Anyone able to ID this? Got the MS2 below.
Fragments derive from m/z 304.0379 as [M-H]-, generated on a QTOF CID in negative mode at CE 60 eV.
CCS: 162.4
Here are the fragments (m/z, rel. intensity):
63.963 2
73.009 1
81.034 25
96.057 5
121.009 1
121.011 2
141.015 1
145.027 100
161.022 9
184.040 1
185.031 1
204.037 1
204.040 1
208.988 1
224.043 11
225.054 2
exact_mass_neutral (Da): 305.0446. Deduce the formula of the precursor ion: C11H9F3N3O2S-. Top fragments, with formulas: 145.027 C7H4F3-, 96.057 C4H6N3-. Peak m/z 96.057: C4H6N3-. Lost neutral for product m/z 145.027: C4H5N3O2S. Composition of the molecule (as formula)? C11H10F3N3O2S. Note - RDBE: 7. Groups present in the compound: sulfonamide; benzene ring; pyrazole; trifluoromethyl. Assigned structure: Cn1ccc(NS(=O)(=O)c2ccc(C(F)(F)F)cc2)n1. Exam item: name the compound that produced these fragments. N-(1-methyl-1H-pyrazol-3-yl)-4-(trifluoromethyl)benzene-1-sulfonamide.
